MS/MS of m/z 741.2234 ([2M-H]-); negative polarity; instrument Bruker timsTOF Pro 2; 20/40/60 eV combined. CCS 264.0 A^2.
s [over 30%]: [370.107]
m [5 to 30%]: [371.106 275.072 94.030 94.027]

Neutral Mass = 371.1151
Formula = C15H21N3O6S
Fragments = 94.030 C5H4NO-
Smiles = N(CC(=O)O)(C(=O)COc1cccnc1)C1CCN(S(C)(=O)=O)CC1
